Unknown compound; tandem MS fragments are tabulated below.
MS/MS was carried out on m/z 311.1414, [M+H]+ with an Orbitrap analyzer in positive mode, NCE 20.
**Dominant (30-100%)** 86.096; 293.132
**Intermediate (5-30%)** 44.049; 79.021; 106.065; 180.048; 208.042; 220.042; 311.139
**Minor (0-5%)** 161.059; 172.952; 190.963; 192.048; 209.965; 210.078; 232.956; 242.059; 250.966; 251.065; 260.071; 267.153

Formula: C15H22N2O3S
Groups: carboxylic acid; amide; secondary amine; thiophene
Smiles: CCCCNCC(=O)Nc1sc2c(c1C(=O)O)CCCC2
